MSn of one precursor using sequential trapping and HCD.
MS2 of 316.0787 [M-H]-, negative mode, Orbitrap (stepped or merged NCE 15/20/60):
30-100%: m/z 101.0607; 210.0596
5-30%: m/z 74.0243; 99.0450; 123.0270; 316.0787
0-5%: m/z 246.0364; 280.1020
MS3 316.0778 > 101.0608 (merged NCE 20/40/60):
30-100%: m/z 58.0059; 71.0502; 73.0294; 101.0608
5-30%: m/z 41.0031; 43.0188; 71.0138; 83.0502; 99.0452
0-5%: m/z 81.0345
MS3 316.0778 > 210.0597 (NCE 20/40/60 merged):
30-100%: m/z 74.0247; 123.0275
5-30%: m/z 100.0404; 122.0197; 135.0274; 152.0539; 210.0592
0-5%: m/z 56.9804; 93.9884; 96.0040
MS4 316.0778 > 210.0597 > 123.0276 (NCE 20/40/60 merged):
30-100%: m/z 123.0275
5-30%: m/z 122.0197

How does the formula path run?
C14H19ClNO3S- -(C9H10ClNOS)-> C5H9O2-
C14H19ClNO3S- -(C4H7ClO)-> C10H12NO2S- -(C3H5NO2)-> C7H7S-
FORMULA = C14H20ClNO3S
SMILES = O=C(NCCCCc1ccc(Cl)s1)C(O)C1(O)CCC1
